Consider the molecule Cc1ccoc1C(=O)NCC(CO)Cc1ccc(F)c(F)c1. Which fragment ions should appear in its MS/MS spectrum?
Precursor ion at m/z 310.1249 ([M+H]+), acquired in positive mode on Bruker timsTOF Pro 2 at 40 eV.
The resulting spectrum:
(81.035,2)
(109.029,100)
(127.036,10) C7H5F2+
(167.067,6) C10H9F2+
Ion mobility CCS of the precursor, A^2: 166.7
